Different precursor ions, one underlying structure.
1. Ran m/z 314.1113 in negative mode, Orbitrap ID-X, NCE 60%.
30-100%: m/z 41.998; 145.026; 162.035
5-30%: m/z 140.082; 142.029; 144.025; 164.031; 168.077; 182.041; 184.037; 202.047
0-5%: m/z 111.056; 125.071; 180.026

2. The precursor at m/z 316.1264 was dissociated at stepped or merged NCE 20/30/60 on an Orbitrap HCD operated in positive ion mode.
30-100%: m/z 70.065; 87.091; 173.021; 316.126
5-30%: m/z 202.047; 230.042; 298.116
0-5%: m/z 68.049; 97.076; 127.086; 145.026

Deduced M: 315.1186 from 314.1113 as [M-H]-; 315.1191 from 316.1264 as [M+H]+.
Q: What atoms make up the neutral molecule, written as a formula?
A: C14H16F3N3O2
Q: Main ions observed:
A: from the [M+H]+ precursor, 230.042 C10H7F3NO2+; 202.047 C9H7F3NO+; 173.021 C8H4F3O+; 87.091 C4H11N2+; 70.065 C4H8N+
Q: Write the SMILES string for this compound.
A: O=C(CNC(=O)c1cccc(C(F)(F)F)c1)NC1CCNC1
